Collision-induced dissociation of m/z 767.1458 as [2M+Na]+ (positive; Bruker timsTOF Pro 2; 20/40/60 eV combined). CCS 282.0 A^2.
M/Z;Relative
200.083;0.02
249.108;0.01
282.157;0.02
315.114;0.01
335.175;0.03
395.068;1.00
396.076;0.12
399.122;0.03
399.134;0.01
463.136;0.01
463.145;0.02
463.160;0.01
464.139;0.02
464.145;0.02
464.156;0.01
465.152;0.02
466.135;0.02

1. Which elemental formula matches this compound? C18H16N2O5S
2. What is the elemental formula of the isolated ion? C36H32N4NaO10S2+
3. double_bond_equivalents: 12
